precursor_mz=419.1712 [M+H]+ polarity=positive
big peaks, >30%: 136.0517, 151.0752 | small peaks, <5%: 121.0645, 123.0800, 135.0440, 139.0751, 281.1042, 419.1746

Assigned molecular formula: C23H22N4O4
Note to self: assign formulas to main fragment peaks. 151.0752 C9H11O2+; 136.0517 C8H8O2+; 121.0645 C8H9O+
Substructure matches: methoxy; benzene ring; pyridine
State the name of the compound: N-[(2,3-DIMETHOXYPHENYL)METHYL]-3-[5-(4-METHOXYPHENYL)-1,3,4-OXADIAZOL-2-YL]PYRIDIN-2-AMINE
Which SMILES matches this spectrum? COc1ccc(-c2nnc(-c3cccnc3NCc3cccc(OC)c3OC)o2)cc1
MS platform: Orbitrap ID-X
CE: 30% (normalized)
